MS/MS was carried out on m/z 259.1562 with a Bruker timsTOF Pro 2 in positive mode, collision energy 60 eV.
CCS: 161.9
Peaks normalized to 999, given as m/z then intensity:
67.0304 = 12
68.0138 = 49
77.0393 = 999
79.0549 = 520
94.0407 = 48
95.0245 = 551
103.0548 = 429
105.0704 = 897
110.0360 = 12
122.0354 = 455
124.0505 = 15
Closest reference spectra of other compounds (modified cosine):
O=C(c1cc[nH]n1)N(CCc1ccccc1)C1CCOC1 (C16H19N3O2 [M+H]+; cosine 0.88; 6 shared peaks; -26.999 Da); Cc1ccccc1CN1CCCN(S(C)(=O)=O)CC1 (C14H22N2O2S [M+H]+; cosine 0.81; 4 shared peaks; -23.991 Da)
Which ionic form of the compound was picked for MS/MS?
[M+H]+
MolecularFormula:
C14H18N4O
What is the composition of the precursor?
C14H19N4O+
Report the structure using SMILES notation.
c1(CNc2[nH]ncc2C(=O)N(C)C)ccccc1C
What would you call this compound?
N,N-dimethyl-5-{[(2-methylphenyl)methyl]amino}-1H-pyrazole-4-carboxamide
